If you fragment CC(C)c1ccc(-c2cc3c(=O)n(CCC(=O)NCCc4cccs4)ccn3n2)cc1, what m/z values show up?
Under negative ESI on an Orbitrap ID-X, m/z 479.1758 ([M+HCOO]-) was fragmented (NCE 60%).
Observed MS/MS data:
dominant, >30% | 252.114 [C15H14N3O-] 44.998
intermediate, 5-30% | 237.091
minor, <5% | 236.083 [C14H10N3O-]
